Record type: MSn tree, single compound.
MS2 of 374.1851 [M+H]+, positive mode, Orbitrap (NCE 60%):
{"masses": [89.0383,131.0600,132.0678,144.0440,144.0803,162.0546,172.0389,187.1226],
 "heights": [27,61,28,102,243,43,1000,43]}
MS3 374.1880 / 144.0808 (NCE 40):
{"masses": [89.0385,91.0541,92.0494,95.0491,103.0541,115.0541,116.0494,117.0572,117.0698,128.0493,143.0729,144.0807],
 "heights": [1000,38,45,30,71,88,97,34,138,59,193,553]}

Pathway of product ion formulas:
C23H24N3O2+, minus C13H14N2O2 gives C10H10N+
Give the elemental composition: C23H23N3O2. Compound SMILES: CC(C)n1cc(C(=O)NCCc2c[nH]c3ccccc23)c2ccccc2c1=O.
